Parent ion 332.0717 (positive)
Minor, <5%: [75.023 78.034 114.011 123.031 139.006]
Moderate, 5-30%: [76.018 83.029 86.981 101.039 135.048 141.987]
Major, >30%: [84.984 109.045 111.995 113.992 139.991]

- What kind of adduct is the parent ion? [M+H]+
- Neutral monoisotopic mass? 331.0636
- Suggest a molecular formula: C15H11ClFN5O
- Can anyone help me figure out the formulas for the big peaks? 139.991 C6H3ClNO+, 111.995 C5H3ClN+, 109.045 C7H6F+
- Deduced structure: O=C(Nc1n[nH]c(Cc2cccc(F)c2)n1)c1ccncc1Cl
- Identify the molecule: 3-chloro-N-{5-[(3-fluorophenyl)methyl]-1H-1,2,4-triazol-3-yl}pyridine-4-carboxamide
- Which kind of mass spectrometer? Bruker timsTOF Pro 2
- CE: 60 eV
- CCS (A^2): 177.9
